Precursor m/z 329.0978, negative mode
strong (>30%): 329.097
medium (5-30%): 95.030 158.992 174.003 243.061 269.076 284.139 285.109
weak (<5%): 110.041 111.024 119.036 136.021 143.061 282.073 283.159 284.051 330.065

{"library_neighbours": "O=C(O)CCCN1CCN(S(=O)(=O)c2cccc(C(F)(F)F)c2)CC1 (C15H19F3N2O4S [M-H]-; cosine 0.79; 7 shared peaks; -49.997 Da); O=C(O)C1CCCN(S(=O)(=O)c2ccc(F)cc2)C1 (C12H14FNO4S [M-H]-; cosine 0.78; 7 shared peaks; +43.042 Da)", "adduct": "[M-H]-", "candidate_formulas": "C14H19FN2O4S (+0.4 ppm), C12H22ClF2N2O2P (-7.5 ppm), C10H21ClFN4O3P (+8.2 ppm); 72 CHNOPSFCl formulas within 10 ppm", "formula": "C14H19FN2O4S", "smiles": "O=C(O)CCCN1CCN(S(=O)(=O)c2ccc(F)cc2)CC1", "instrument": "Bruker timsTOF Pro 2", "collision_energy": "stepped 20/40/60 eV", "ccs": "178.8"}
